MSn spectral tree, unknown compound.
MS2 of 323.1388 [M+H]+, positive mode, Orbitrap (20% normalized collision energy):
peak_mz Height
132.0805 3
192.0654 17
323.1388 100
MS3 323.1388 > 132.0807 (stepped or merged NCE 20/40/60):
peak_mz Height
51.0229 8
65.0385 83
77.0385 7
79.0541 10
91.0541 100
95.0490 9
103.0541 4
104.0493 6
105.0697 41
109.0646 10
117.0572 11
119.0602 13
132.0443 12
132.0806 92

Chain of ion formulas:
C19H19N2O3+ -(C10H9NO3)-> C9H10N+
Q: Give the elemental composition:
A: C19H18N2O3
Q: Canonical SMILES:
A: COc1ccc2c(c1OC)C(=O)N1N=C(c3ccc(C)cc3)CC21
